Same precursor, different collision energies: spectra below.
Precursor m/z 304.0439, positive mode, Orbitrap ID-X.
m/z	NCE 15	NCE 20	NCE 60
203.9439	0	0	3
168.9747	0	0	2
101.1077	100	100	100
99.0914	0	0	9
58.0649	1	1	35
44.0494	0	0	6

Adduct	[M+H]+
Fragments	101.1077 C5H13N2+, 58.0649 C3H8N+
Formula	C12H15Cl2N3S
Smiles	CN1CCN(C(=S)Nc2ccc(Cl)c(Cl)c2)CC1
